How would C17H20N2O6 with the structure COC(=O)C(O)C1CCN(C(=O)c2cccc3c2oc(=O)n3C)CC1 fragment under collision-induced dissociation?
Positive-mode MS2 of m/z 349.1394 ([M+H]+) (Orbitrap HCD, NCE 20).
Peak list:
30-100%: 349.139 289.119 176.034
5-30%: 156.102
